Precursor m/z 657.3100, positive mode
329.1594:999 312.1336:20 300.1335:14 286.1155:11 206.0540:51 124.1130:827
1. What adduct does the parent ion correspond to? [2M+H]+
2. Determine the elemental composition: C15H19F3N4O
3. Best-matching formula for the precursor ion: C30H39F6N8O2+
4. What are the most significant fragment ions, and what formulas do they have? 206.0540 C7H7F3N3O+; 124.1130 C8H14N+
5. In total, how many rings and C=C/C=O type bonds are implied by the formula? 7
6. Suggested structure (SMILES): Cc1cc(C(F)(F)F)nc(C(=O)NC2CCC3(CC2)CC3N)n1
7. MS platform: Bruker timsTOF Pro 2
8. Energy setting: stepped 20/40/60 eV
9. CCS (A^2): 248.8
